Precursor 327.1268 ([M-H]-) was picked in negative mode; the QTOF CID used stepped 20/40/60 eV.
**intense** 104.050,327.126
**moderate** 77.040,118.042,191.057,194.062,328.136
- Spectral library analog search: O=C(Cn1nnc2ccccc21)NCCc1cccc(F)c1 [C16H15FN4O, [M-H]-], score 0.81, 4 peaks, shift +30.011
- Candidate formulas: C17H17FN4O2 (+1.6 ppm), C9H21FN6O4S (+3.6 ppm), C13H26Cl2N2O3 (+6.2 ppm), C10H14F2N10O (+6.3 ppm), C20H24S2 (+6.5 ppm); 51 CHNOPSFCl formulas within 10 ppm
- What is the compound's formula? C17H17FN4O2
- Which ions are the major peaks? 194.062 C10H9FNO2-
- Please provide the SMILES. COc1ccc(C(C)NC(=O)Cn2nnc3ccccc32)cc1F
